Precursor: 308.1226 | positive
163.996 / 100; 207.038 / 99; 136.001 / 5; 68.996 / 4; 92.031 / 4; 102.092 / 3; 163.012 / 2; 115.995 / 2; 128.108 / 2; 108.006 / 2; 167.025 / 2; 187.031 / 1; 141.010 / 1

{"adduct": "[M+H]+", "neutral_mass": "307.1144", "candidate_formulas": "C12H16F3N3O3 (+3.1 ppm), C15H15F2N3O2 (+6.8 ppm), C7H14F5N7O (-8.7 ppm); 36 CHNOPSFCl formulas within 10 ppm", "formula": "C12H16F3N3O3", "rdbe": "5", "groups": "amide, tertiary amine, morpholine, trifluoromethyl", "smiles": "CC1COCCN1CCNC(=O)c1conc1C(F)(F)F", "instrument": "Bruker timsTOF Pro 2", "collision_energy": "40 eV", "ccs": "162.1"}
